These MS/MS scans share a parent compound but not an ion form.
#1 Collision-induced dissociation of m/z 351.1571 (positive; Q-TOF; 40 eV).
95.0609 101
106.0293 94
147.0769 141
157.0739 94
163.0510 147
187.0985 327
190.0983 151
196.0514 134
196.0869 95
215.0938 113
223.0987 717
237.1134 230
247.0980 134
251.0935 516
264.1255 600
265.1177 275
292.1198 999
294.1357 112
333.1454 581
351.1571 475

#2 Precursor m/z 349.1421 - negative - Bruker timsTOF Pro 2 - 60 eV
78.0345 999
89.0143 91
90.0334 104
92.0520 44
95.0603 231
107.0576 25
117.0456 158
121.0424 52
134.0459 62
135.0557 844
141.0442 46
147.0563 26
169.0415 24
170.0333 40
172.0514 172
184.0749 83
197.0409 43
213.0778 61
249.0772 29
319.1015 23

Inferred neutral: 350.1498 from 351.1571 as [M+H]+; 350.1494 from 349.1421 as [M-H]-
{"formula": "C18H18N6O2", "fragments": "from the [M-H]- precursor, 135.0557 C7H7N2O-; 117.0456 C7H5N2-; 95.0603 C5H7N2-; 90.0334 C6H4N-; 78.0345 C5H4N-", "smiles": "CNC(=O)c1ccc(C(=O)Nc2ccc(-n3nc(C)cc3C)nc2)cn1", "name": "N5-[6-(3,5-dimethyl-1H-pyrazol-1-yl)pyridin-3-yl]-N2-methylpyridine-2,5-dicarboxamide"}
